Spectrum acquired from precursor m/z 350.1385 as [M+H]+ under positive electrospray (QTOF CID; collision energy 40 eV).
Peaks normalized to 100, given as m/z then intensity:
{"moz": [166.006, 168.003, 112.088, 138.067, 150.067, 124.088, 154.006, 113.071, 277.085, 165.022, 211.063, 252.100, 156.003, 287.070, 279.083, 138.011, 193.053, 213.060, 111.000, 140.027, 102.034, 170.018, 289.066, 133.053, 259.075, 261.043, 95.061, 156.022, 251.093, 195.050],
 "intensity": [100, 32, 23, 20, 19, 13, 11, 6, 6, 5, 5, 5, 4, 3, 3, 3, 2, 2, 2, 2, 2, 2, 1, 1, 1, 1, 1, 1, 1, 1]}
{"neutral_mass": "349.1306", "formula": "C16H20ClN5O2", "smiles": "CCNC(=O)c1cc(Cl)ccc1NCC(=O)Nc1cc(C)nn1C"}
